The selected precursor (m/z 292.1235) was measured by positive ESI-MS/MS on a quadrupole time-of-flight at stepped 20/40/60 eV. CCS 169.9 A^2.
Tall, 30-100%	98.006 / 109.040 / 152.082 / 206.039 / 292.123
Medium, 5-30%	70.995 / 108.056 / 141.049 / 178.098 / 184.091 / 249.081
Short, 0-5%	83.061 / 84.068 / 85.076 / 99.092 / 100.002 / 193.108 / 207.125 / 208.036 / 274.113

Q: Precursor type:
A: [M+H]+
Q: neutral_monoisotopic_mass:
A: 291.1154
Q: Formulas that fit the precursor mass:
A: C8H20F2N3O4P (+0.9 ppm), C10H15F6N3 (-2.7 ppm), C11H22N3O2PS (-2.8 ppm), C13H17N5OS (+2.9 ppm); 26 CHNOPSFCl formulas within 10 ppm
Q: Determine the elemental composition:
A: C13H17N5OS
Q: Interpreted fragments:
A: 249.081 C11H13N4OS+, 184.091 C8H14N3S+, 152.082 C7H10N3O+, 109.040 C5H5N2O+, 98.006 C4H4NS+
Q: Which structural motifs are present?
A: amide, tertiary amine, piperazine, pyrazole, thiazole
Q: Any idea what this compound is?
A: 1-(3-methyl-1H-pyrazole-5-carbonyl)-4-[(1,3-thiazol-4-yl)methyl]piperazine
Q: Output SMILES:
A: Cc1cc(C(=O)N2CCN(Cc3cscn3)CC2)[nH]n1
